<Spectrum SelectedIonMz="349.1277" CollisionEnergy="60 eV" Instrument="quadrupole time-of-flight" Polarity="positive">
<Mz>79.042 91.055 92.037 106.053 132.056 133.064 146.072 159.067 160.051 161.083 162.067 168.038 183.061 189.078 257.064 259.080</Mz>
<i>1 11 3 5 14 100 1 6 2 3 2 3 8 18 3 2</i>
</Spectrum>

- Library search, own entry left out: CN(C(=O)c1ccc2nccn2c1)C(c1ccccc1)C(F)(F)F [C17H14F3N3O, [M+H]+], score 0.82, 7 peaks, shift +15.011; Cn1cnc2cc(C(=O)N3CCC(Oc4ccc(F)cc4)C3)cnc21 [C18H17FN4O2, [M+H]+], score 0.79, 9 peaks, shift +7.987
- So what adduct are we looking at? [M+H]+
- Candidate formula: C17H15F3N4O
- Assigned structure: Cn1cnc2cc(C(=O)N(Cc3ccccc3)CC(F)(F)F)cnc21
